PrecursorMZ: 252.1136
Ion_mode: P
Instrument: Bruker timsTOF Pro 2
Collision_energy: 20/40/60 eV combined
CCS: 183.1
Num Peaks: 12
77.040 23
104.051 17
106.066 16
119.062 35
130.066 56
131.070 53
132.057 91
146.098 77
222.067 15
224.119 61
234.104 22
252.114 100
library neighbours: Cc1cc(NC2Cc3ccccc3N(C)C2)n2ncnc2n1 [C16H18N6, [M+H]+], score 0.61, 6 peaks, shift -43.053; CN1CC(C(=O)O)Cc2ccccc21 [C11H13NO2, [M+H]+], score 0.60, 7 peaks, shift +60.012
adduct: [M+H-NH3]+
candidate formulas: C7H18ClFN8 (+0.6 ppm), C15H16N4O (+1.7 ppm), C11H21FO6 (+2.4 ppm), C13H21N2O2P (-4.4 ppm), C14H21ClN2O (-5.1 ppm); 18 CHNOPSFCl formulas within 10 ppm
formula: C15H16N4O
fragments: 234.104 C15H12N3+; 224.119 C14H14N3+; 132.057 C7H6N3+; 119.062 C7H7N2+; 77.040 C6H5+
smiles: NCc1cccc(NC(=O)c2ccnc(C3CC3)n2)c1
